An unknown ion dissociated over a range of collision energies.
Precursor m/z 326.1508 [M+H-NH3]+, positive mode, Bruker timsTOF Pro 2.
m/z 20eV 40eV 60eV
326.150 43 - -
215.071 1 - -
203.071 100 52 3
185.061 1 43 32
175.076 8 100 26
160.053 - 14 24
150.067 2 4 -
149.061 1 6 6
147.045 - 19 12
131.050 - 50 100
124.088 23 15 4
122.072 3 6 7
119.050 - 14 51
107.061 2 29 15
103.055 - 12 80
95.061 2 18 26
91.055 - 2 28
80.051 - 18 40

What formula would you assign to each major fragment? 131.050 C9H7O+, 124.088 C6H10N3+, 119.050 C8H7O+, 103.055 C8H7+, 95.061 C5H7N2+, 91.055 C7H7+, 80.051 C5H6N+. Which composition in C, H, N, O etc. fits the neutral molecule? C18H22N4O3. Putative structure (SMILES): n1c(C(=O)NCc2cccc(CN3CCOCC3)c2)ccc(=O)n1C.
